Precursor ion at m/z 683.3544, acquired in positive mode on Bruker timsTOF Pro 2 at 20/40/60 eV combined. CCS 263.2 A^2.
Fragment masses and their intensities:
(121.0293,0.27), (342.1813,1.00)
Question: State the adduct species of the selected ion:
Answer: [2M+H]+
Question: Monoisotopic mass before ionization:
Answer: 341.1739
Question: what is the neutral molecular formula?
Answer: C19H23N3O3
Question: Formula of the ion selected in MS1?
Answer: C38H47N6O6+
Question: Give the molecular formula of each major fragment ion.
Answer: 342.1813 C19H24N3O3+, 121.0293 C7H5O2+
Question: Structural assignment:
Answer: N#CC1(C(=O)N2CCN(C(=O)c3cccc(O)c3)CC2)CCCCC1
